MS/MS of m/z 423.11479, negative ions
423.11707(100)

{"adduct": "[M+Cl]-", "neutral_mass": "388.1457", "formula": "C20H24N2O4S", "instrument": "Orbitrap ID-X", "collision_energy": "NCE 15%"}
